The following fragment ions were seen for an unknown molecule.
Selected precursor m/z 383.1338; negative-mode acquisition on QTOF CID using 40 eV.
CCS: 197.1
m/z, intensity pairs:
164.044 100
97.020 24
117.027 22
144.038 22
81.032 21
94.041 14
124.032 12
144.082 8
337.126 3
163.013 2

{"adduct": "[M+HCOO]-", "neutral_losses": "CH2O2 (formic acid from the adduct) to 337.126", "formula": "C16H17F3N4O", "smiles": "O=C(NCc1ccc(C2CC2)cc1)Nc1cnn(CC(F)(F)F)c1"}
